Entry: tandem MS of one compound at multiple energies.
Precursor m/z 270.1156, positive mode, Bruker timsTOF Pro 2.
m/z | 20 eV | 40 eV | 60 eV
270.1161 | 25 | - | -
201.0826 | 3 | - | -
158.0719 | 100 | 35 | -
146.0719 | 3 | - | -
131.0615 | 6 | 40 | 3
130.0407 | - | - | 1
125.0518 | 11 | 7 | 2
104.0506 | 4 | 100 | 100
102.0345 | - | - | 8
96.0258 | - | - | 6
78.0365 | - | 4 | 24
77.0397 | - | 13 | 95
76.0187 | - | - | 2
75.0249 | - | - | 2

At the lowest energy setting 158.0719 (C9H8N3+) is the base peak; at the highest, 104.0506 (C7H6N+) is.
Adduct: [M+H]+
Fragments: 158.0719 C9H8N3+, 125.0518 C6H6FN2+, 104.0506 C7H6N+, 77.0397 C6H5+
Formula: C14H12FN5
Smiles: Fc1cccnc1NCc1ccc(-n2cncn2)cc1
